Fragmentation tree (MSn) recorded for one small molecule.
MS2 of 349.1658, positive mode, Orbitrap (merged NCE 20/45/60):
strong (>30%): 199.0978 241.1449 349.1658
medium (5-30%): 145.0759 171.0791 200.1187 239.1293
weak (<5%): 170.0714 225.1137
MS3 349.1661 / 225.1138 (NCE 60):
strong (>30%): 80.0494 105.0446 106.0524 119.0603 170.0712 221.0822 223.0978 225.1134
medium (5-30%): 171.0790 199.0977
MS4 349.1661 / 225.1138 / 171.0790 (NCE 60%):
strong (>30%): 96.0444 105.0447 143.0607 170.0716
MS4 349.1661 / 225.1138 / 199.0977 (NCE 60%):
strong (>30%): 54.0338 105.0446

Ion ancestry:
C20H21N4O2+, minus C7H8O2 gives C13H13N4+, minus C3H4N gives C10H9N3+
C20H21N4O2+, minus C7H8O2 gives C13H13N4+, minus C2H2 gives C11H11N4+
Which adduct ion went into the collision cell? [M+H]+. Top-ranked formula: C20H20N4O2. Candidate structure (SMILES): Cc1cc(N(C)CC2COc3ccccc3O2)nc(-c2cccnc2)n1.
